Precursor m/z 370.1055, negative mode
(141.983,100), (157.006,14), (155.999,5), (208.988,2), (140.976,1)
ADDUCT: [M-H]-
FORMULA: C17H22ClNO6
PRECURSOR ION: C17H21ClNO6-
SMILES: COc1cc(C(=O)N2CCOCC2C(=O)O)cc(Cl)c1OCC(C)C
NAME: 4-[3-chloro-5-methoxy-4-(2-methylpropoxy)benzoyl]morpholine-3-carboxylic acid
INSTRUMENT: Bruker timsTOF Pro 2
COLLISION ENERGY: 60 eV
CCS: 189.8
